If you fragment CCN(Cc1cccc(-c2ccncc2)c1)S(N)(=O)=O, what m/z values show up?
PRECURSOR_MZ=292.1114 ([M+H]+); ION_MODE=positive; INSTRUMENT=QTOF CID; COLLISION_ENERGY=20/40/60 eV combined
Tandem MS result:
strong (>30%): 169.0893 [C12H11N+] 170.0965 [C12H12N+] 213.1393 [C14H17N2+] 292.1118 [C14H18N3O2S+]
medium (5-30%): 154.0660 [C11H8N+] 168.0814 [C12H10N+] 183.0924 [C12H11N2+] 197.1080 [C13H13N2+]
weak (<5%): 155.0726 [C11H9N+] 156.0809 [C11H10N+] 167.0733 [C12H9N+] 211.1232 [C14H15N2+]
Collision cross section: 169.1
